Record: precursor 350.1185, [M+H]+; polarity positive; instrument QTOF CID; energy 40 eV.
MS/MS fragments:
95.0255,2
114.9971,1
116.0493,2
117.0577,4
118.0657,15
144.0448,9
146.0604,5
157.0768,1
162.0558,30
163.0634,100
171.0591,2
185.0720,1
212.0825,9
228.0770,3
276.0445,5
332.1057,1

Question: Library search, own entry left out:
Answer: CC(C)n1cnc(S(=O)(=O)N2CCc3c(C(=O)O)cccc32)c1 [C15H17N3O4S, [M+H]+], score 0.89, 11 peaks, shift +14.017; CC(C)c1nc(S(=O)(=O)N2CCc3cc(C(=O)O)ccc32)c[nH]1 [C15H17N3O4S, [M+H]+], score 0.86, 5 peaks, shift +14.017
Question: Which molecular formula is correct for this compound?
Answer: C16H19N3O4S
Question: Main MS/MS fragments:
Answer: 163.0634 C9H9NO2+; 162.0558 C9H8NO2+; 118.0657 C8H8N+
Question: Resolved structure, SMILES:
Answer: CC(C)Cn1cnc(S(=O)(=O)N2CCc3ccc(C(=O)O)cc32)c1
Question: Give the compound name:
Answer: 1-{[1-(2-methylpropyl)-1H-imidazol-4-yl]sulfonyl}-2,3-dihydro-1H-indole-6-carboxylic acid
